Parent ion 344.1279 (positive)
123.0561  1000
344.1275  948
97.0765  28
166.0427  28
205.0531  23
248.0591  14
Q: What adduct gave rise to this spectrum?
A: [M+H]+
Q: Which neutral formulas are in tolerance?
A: C17H18ClN5O (+1.9 ppm), C12H23F2N3O2S2 (+1.9 ppm), C10H20F2N5O4P (-4.3 ppm); 69 CHNOPSFCl formulas within 10 ppm
Q: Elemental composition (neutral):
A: C17H18ClN5O
Q: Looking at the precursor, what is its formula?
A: C17H19ClN5O+
Q: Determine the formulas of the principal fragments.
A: 123.0561 C6H7N2O+
Q: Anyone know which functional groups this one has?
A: amide; benzene ring; pyrazole; aryl chloride
Q: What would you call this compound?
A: N-[1-(2-chlorophenyl)-5-ethyl-1H-pyrazol-4-yl]-1,5-dimethyl-1H-pyrazole-4-carboxamide
Q: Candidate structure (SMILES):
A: CCc1c(NC(=O)c2cnn(C)c2C)cnn1-c1ccccc1Cl
Q: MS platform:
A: Bruker timsTOF Pro 2
Q: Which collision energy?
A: 20/40/60 eV combined
Q: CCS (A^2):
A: 184.2
